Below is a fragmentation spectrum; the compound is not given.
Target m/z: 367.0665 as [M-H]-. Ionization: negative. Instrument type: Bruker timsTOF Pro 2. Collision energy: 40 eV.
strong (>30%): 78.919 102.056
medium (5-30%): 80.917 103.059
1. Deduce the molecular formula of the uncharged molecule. C16H21BrN2O3
2. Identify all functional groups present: carboxylic acid; amide; tertiary amine; benzene ring; pyrrolidine; aryl bromide
3. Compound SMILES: N1(C(C(=O)N(C)C(C)C(=O)O)c2cccc(Br)c2)CCCC1
